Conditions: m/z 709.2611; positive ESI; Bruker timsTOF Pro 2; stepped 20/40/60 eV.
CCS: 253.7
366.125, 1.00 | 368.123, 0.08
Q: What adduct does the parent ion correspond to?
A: [2M+Na]+
Q: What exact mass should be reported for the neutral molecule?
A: 343.1354
Q: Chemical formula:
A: C18H21N3O2S
Q: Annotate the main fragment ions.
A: 366.125 C18H21N3NaO2S+
